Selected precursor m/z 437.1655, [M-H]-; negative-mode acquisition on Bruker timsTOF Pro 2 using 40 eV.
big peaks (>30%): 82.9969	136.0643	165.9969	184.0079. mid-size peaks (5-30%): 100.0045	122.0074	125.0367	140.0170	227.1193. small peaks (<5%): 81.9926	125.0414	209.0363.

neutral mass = 438.1726
precursor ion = C23H25N4O3S-
fragments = 227.1193 C14H15N2O-, 165.9969 C7H4NO2S-, 140.0170 C6H6NOS-, 136.0643 C7H8N2O-, 125.0367 C5H5N2O2-, 122.0074 C6H4NS-, 82.9969 C4H3S-
formula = C23H26N4O3S
rdbe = 13
groups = amide, benzene ring, morpholine, thiophene, pyrazole
smiles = Cc1nn(Cc2ccccc2)c(C)c1C1COCCN1C(=O)CNC(=O)c1cccs1
